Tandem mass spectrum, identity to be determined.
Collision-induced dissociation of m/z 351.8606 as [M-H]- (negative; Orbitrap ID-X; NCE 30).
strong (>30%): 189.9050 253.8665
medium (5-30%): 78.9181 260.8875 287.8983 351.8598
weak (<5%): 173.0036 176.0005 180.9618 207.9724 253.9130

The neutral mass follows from [M-H]- as 351.8606 + 1.0073 = 352.8679 Da.
Allowing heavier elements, C8H5BrClN3O2S2 fits at -4.6 ppm (RDBE 7).
Subformula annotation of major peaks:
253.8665 C5H2BrClNO2S-, loss of C3H2N2S
189.9050 C5H2BrClN-, loss of C3H2N2O2S2
78.9181 Br-, loss of C8H4ClN3O2S2; bromide
Fragment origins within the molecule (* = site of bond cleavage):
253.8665 *S(=O)(=O)c1cnc(Cl)c(Br)c1
189.9050 *c1cnc(Cl)c(Br)c1
Solution: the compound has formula C8H5BrClN3O2S2 and SMILES O=S(=O)(Nc1nccs1)c1cnc(Cl)c(Br)c1.
